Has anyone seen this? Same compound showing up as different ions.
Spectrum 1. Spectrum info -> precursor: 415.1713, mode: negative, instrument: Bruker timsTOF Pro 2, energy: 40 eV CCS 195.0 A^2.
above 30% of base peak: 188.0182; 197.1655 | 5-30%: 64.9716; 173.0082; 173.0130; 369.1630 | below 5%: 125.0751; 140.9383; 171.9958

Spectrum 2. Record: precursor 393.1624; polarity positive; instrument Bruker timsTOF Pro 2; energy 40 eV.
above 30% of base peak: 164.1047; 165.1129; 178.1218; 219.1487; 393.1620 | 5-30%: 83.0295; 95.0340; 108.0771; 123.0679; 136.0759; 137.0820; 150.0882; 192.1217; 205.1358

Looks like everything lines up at 370.1731 from 415.1713 as [M+HCOO]-, 370.1732 from 393.1624 as [M+Na]+ neutral.
Give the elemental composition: C18H27FN2O3S
For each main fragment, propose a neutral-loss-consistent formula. from the [M+HCOO]- precursor, 369.1630 C18H26FN2O3S-; 197.1655 C11H21N2O-; 188.0182 C7H7FNO2S-; 173.0082 C7H6FO2S-; 64.9716 HO2S-
Identify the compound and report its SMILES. CC(C)C(C)NC(=O)C1CCN(S(=O)(=O)Cc2ccc(F)cc2)CC1
